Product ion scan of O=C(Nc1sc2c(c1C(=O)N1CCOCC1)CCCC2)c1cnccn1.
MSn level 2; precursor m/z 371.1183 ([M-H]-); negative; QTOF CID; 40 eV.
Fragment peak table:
79.030 8 C4H3N2-
86.061 7 C4H8NO-
178.032 16 C9H8NOS-
229.098 7
256.018 8 C12H6N3O2S-
258.070 25 C13H12N3OS-
371.119 100 C18H19N4O3S-
Collision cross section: 188.2
